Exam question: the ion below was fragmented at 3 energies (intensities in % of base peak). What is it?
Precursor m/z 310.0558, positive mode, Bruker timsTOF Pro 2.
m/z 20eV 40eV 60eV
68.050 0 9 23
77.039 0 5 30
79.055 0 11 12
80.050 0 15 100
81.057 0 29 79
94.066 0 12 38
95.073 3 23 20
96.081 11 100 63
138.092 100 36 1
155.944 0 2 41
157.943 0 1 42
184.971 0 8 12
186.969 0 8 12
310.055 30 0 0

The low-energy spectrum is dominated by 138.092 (C8H12NO+), the high-energy spectrum by 80.050 (C5H6N+).
{"adduct": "[M+H]+", "fragments": "184.971 C6H6BrN2+, 155.944 C5H3BrN+, 138.092 C8H12NO+, 96.081 C6H10N+, 95.073 C6H9N+, 94.066 C6H8N+, 81.057 C5H7N+, 80.050 C5H6N+", "formula": "C13H16BrN3O", "smiles": "Cc1noc(C)c1C(C)CNc1ccc(Br)cn1"}
